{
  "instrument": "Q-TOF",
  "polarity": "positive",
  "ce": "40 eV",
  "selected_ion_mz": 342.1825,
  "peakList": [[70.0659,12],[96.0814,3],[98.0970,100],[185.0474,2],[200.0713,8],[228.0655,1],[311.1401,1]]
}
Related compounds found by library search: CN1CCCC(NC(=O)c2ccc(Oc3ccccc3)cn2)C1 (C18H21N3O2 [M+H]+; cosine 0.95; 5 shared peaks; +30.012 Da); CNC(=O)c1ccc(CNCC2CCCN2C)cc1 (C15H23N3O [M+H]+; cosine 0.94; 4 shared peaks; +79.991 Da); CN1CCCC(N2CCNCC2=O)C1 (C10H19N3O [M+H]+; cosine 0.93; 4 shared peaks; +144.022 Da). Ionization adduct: [M+H]+. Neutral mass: 341.1739. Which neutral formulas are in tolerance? C11H28ClN7OS (-3.6 ppm), C19H23N3O3 (+3.8 ppm), C14H24ClN7O (+6.3 ppm), C19H26ClF2N (+8.9 ppm), C12H28FN5OS2 (+9.7 ppm); 40 CHNOPSFCl formulas within 10 ppm. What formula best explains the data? C19H23N3O3. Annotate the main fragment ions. 200.0713 C12H10NO2+, 98.0970 C6H12N+, 70.0659 C4H8N+. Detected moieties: amide; methoxy; tertiary amine; benzene ring; pyridine; piperidine. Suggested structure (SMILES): COc1cccc(Oc2ccc(C(=O)NC3CCCN(C)C3)nc2)c1. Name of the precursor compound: 5-(3-methoxyphenoxy)-N-(1-methylpiperidin-3-yl)pyridine-2-carboxamide.
